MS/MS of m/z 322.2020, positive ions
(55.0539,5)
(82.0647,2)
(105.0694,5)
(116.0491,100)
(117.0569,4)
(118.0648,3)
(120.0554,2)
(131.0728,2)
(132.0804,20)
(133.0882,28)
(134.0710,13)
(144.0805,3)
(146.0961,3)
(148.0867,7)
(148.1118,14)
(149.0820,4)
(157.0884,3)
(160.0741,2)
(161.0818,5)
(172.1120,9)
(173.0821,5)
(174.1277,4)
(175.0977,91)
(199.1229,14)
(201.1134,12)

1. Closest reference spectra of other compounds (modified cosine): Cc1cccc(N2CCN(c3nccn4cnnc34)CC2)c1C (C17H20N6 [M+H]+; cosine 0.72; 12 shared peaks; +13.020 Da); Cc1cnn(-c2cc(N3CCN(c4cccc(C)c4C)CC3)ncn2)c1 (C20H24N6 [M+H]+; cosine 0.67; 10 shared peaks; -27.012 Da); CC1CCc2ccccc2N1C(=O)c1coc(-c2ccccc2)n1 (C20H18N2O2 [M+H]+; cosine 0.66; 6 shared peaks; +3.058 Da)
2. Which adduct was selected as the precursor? [M+H]+
3. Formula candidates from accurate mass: C11H24F5N5 (-1.4 ppm), C19H23N5 (-1.9 ppm), C13H28ClN5O2 (+4.9 ppm); 8 CHNOPSFCl formulas within 5 ppm
4. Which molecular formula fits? C19H23N5
5. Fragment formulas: 175.0977 C9H11N4+, 133.0882 C9H11N+, 116.0491 C8H6N+
6. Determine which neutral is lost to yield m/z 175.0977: C10H13N
7. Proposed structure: Cc1cccc(N2CCN(c3nc4cccnc4n3C)CC2)c1C
8. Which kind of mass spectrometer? Orbitrap ID-X
9. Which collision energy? 60% (normalized)
